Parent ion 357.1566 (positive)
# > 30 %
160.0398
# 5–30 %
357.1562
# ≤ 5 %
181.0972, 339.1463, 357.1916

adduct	[M+H]+
candidate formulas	C18H20N4O4 (+2.4 ppm), C16H22F2N4OS (+3.0 ppm), C9H19F3N10S (+7.4 ppm), C14H22FN6O2P (-9.2 ppm); 68 CHNOPSFCl formulas within 10 ppm
formula	C18H20N4O4
smiles	CCn1cc(OC2COCC2NC(=O)c2ccc3nc(C)oc3c2)cn1
instrument	Bruker timsTOF Pro 2
collision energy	20 eV
ccs	187.3
